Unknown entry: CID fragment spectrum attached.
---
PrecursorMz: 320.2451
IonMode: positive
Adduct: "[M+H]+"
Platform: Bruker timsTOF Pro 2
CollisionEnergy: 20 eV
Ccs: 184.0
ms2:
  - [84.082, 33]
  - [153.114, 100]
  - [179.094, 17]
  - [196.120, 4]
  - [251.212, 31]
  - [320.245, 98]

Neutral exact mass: 319.2372. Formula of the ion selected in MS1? C17H30N5O+. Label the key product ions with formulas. 251.212 C15H27N2O+, 153.114 C7H13N4+, 84.082 C5H10N+. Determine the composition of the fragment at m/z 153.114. C7H13N4+. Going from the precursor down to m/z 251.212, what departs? C2H3N3. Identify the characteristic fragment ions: 84.082 = tetrahydropyridinium (piperidine type). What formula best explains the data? C17H29N5O. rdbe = 6. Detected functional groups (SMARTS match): urea; piperidine. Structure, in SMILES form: CC(C)C1CCC(NC(=O)N2CCCC(n3cncn3)C2)CC1.
